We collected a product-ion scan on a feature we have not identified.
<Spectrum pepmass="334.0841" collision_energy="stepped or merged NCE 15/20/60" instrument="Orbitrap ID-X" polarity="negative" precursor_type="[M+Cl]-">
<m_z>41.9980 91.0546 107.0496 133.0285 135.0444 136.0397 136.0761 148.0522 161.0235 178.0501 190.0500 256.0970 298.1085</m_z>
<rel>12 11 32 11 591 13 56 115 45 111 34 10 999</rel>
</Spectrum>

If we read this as [M+Cl]-, the neutral should be 334.0841 - 34.9694 = 299.1147 Da.
How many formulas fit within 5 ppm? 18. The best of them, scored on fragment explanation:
C11H18N5O3P -0.1 ppm, 51%
C10H14FN7O3 +1.6 ppm, 51%
C17H17NO4 -3.5 ppm, 51%
Rather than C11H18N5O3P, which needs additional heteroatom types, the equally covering C17H17NO4 is selected (-3.5 ppm, RDBE 10).
Interpreting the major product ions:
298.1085 C17H16NO4-, loss of hydrogen chloride (ClH)
190.0500 C10H8NO3-, loss of C7H9ClO
178.0501 C9H8NO3-, loss of C8H9ClO
161.0235 C9H5O3-, loss of C8H12ClNO
136.0761 C8H10NO-, loss of C9H7ClO3
135.0444 C8H7O2-, loss of C9H10ClNO2
107.0496 C7H7O-, loss of C10H10ClNO3
Substructure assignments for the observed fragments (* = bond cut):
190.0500 *CNC(=O)C=Cc1ccc(O)c(O)c1
178.0501 *NC(=O)C=Cc1ccc(O)c(O)c1
161.0235 *C(=O)C=Cc1ccc(O)c(O)c1
136.0761 *NCCc1ccc(O)cc1
Matched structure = n-trans-caffeoyltyramine, C17H17NO4, C(CNC(=O)C=Cc1ccc(O)c(O)c1)c1ccc(O)cc1
